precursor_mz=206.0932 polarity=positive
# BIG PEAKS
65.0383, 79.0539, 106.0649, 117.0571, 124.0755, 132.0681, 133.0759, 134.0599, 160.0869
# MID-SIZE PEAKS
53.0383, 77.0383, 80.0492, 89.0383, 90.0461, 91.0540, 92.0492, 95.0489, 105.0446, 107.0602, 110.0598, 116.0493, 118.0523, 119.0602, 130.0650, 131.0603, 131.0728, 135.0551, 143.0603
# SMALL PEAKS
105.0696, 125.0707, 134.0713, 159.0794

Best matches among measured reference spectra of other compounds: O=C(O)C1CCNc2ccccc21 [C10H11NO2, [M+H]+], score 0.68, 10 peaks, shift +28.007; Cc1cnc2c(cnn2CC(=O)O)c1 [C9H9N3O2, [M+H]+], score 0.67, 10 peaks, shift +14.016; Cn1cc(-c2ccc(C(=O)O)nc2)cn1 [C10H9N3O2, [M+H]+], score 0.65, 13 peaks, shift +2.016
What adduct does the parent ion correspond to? [M+H]+
Neutral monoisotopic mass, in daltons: 205.0851
Which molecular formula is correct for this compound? C10H11N3O2
In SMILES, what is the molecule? Cc1cnc2c(c1)c(C)nn2CC(=O)O
Instrument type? Orbitrap ID-X
Which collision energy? 60% (normalized)
